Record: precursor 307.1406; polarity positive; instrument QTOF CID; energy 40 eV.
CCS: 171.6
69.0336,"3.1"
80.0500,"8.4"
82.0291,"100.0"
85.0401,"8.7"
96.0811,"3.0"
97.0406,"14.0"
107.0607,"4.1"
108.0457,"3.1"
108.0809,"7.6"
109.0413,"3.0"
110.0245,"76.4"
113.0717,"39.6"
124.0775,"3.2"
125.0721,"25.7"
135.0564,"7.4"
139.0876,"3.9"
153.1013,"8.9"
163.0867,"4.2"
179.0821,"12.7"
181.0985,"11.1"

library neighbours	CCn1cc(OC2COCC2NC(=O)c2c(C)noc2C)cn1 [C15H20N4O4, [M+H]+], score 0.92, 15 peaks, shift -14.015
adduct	[M+H]+
formula	C14H18N4O4
precursor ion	C14H19N4O4+
rdbe	8
smiles	CCn1cc(OC2COCC2NC(=O)c2conc2C)cn1
